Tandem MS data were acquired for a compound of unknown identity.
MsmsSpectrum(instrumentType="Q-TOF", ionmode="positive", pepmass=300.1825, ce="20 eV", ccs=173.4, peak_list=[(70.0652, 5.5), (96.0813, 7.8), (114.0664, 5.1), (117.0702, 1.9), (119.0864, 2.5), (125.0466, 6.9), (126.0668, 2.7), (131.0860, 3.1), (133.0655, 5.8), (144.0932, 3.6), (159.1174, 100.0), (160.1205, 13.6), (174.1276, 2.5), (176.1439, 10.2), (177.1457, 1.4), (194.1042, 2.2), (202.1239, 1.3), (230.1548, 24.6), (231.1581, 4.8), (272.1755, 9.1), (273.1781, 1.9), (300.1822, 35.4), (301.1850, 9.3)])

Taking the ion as [M+H]+, the neutral mass is 300.1825 - 1.0073 = 299.1752 Da.
Entry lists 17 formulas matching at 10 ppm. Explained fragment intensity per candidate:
C13H22FN5O2 -1.8 ppm, 92%
C16H21N5O +2.0 ppm, 92%
C14H26N3O2P -3.5 ppm, 92%
C13H25N5OS -9.2 ppm, 77%
Coverage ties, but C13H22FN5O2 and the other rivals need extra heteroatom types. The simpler C16H21N5O is right (+2.0 ppm; RDBE 9).
Main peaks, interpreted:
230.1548 C15H20NO+, loss of CH2N4
176.1439 C12H18N+, loss of C4H4N4O
159.1174 C12H15+, loss of C4H7N5O
144.0932 C11H12+, loss of C5H10N5O
125.0466 C4H5N4O+, loss of C12H17N
96.0813 C6H10N+, loss of C10H12N4O
70.0652 C4H8N+, loss of C12H14N4O; pyrrolinium (proline/pyrrolidine immonium)
Pieces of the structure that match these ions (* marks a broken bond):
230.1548 *CCC(=O)N1CCCC1c1ccc(C)c(C)c1
176.1439 *N1CCCC1c1ccc(C)c(C)c1
159.1174 *CCCC(*)c1ccc(C)c(C)c1
144.0932 *CCC(*)c1ccc(C)c(C)c1
What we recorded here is 1-[2-(3,4-dimethylphenyl)pyrrolidin-1-yl]-3-(2H-1,2,3,4-tetrazol-5-yl)propan-1-one, with formula C16H21N5O and SMILES Cc1ccc(C2CCCN2C(=O)CCc2nn[nH]n2)cc1C.
Why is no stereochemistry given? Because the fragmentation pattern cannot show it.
